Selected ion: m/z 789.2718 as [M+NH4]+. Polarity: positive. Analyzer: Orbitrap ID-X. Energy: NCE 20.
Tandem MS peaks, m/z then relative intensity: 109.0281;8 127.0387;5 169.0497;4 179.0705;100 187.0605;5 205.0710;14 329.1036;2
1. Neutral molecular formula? C37H41NO17
2. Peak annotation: 205.0710 C8H13O6+; 179.0705 C10H11O3+; 109.0281 C6H5O2+
3. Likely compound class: Phenylpropanoids and polyketides > Tannins > Hydrolyzable tannins
4. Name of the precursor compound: Amidepsine H
5. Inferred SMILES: COc1cc(C)c(C(=O)Oc2cc(C)c(C(=O)Oc3cc(C)c(C(=O)NC(C)C(=O)O)c(O)c3)c(OC3OC(CO)C(O)C(O)C3OC(C)=O)c2)c(OC)c1
